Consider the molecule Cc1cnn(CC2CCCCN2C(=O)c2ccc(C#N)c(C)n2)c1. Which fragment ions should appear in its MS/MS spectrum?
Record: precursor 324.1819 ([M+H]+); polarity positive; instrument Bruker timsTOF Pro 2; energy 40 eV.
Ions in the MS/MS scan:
242.1295 (97), 214.1343 (13), 186.1031 (2), 145.0403 (23), 135.0558 (3), 124.0763 (6), 119.0610 (3), 117.0453 (100), 97.0886 (2), 96.0809 (2), 90.0339 (3)
CCS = 181.5
